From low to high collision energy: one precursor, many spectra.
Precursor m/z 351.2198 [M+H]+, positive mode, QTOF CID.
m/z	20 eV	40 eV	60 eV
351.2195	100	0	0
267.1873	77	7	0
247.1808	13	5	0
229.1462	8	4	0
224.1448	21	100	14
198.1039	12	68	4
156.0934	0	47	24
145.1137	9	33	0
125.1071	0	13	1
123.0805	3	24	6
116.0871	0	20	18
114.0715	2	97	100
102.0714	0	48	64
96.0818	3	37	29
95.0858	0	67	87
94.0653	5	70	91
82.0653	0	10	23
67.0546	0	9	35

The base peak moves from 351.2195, C18H28FN4O2+, at the lowest energy to 114.0715, C6H9FN+, at the highest.
Identify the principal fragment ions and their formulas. 267.1873 C15H24FN2O+; 247.1808 C15H23N2O+; 224.1448 C13H19FNO+; 198.1039 C9H13FN3O+; 156.0934 C7H11FN3+; 145.1137 C7H14FN2+; 125.1071 C7H13N2+; 123.0805 C8H11O+. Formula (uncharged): C18H27FN4O2. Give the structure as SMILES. Cc1nc(CN2CC(F)CC2CN(C)C(=O)CC2=CCCCC2)no1.
